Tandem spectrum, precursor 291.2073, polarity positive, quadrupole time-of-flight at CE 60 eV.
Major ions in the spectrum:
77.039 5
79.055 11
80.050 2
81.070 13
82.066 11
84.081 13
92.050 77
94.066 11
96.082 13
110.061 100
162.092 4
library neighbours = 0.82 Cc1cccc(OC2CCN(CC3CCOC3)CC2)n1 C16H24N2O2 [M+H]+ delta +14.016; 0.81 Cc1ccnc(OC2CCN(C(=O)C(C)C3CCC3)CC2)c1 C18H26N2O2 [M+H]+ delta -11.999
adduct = [M+H]+
neutral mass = 290.1994
candidate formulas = C14H27FN2O3 (-1.9 ppm), C17H26N2O2 (+2.1 ppm), C15H31O3P (-3.6 ppm); 8 CHNOPSFCl formulas within 10 ppm
formula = C17H26N2O2
diagnostic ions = 84.081 = tetrahydropyridinium (piperidine type)
rdbe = 6
smiles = C1CN(C2CCOCC2C)CCC1Oc1cccc(C)n1
